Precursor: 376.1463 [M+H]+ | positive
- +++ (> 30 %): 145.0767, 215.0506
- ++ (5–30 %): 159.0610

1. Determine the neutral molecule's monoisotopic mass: 375.1383
2. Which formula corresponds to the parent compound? C22H18FN3O2
3. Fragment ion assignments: 215.0506 C13H8FO2+, 159.0610 C11H8F+
4. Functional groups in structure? amide, benzene ring, imidazole, aryl fluoride
5. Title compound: N-[2-(1H-1,3-benzodiazol-2-yl)ethyl]-4-(4-fluorophenoxy)benzamide
6. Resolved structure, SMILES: O=C(NCCc1nc2ccccc2[nH]1)c1ccc(Oc2ccc(F)cc2)cc1
7. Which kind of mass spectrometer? Bruker timsTOF Pro 2
8. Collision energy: 40 eV
9. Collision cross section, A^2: 199.3
